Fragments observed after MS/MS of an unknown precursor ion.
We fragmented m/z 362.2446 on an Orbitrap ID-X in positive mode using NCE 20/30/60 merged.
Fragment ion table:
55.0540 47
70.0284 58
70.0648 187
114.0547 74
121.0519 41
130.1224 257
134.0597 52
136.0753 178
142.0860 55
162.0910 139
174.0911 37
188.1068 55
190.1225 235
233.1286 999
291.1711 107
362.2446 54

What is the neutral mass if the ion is [M+H]+? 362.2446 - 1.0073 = 361.2373 Da.
Exam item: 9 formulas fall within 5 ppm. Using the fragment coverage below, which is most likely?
C13H31N9OS +0.3 ppm, 74%
C20H31N3O3 +2.2 ppm, 96%
C15H32ClN7O +4.5 ppm, 61%
Under C20H31N3O3, m/z 114.0547 reads as C5H8NO2+; under C13H31N9OS it has no valid formula.
Selected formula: C20H31N3O3 (error +2.2 ppm, RDBE 7).
Breaking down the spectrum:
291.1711 C16H23N2O3+, loss of C4H9N
233.1286 C13H17N2O2+, loss of C7H15NO
190.1225 C12H16NO+, loss of C8H16N2O2
162.0910 C10H12NO+, loss of C10H20N2O2
136.0753 C8H10NO+, loss of C12H22N2O2
130.1224 C7H16NO+, loss of C13H16N2O2
70.0648 C4H8N+, loss of C16H24N2O3; pyrrolinium (proline/pyrrolidine immonium)
Likely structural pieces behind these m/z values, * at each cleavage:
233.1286 *C(=O)NC1CCN(c2ccccc2OC)CC1
190.1225 *C1CCN(c2ccccc2OC)CC1
130.1224 *N1CCCC1CC(C)O
70.0648 *C1CCCN1*
Taken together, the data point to COc1ccccc1N1CCC(NC(=O)N2CCCC2CC(C)O)CC1 (C20H31N3O3).
